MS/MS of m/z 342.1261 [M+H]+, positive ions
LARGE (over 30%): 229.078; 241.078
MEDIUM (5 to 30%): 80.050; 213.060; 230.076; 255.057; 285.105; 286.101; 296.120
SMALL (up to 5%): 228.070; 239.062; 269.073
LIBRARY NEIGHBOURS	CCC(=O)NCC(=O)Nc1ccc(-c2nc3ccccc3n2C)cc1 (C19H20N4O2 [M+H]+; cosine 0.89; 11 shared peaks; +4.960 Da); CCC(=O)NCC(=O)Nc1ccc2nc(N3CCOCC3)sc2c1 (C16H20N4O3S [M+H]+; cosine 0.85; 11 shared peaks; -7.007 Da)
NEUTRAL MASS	341.1176
CANDIDATE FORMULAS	C18H16FN3O3 (+3.7 ppm), C15H20FN3O3S (-6.2 ppm), C12H17FN7O2P (+6.7 ppm); 63 CHNOPSFCl formulas within 10 ppm
FORMULA	C18H16FN3O3
GROUPS	amide, benzene ring, aryl fluoride
SMILES	CCC(=O)NCC(=O)Nc1ccc2nc(-c3ccc(F)cc3)oc2c1
INSTRUMENT	Bruker timsTOF Pro 2
COLLISION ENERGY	40 eV
CCS	186.1
